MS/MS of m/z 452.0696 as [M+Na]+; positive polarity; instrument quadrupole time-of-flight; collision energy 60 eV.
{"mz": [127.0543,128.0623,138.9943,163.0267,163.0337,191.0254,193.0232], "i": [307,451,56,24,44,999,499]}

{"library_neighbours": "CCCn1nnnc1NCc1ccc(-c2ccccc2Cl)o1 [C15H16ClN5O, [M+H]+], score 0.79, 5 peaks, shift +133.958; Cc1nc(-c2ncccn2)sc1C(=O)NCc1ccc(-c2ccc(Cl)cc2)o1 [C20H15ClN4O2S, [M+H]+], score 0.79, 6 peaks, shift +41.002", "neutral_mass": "429.0802", "formula": "C22H20ClNO4S", "precursor_ion": "C22H20ClNNaO4S+", "fragments": "191.0254 C11H8ClO+, 128.0623 C10H8+, 127.0543 C10H7+", "smiles": "O=C(c1ccccc1)N(Cc1ccc(-c2ccc(Cl)cc2)o1)C1CCS(=O)(=O)C1"}
